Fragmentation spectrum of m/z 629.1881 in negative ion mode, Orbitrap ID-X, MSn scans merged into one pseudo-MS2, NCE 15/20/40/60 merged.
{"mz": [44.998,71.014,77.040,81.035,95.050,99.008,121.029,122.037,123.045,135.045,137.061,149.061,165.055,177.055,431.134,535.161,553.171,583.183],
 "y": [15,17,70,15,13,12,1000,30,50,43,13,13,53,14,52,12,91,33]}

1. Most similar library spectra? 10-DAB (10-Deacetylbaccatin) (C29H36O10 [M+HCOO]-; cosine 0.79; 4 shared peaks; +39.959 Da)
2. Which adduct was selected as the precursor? [M+HCOO]-
3. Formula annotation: C30H32O12
4. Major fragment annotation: 553.171 C29H29O11-, 431.134 C22H23O9-, 165.055 C9H9O3-, 121.029 C7H5O2-, 77.040 C6H5-
5. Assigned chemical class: Terpene glycosides
6. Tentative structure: O=C(OCC12C3OC4(O)CC(C)(O3)C1(OC1OC(COC(=O)c3ccccc3)C(O)C(O)C1O)CC42)c1ccccc1
7. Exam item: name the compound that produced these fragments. Benzoylpaeoniflorin
8. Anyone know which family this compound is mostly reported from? Paeoniaceae
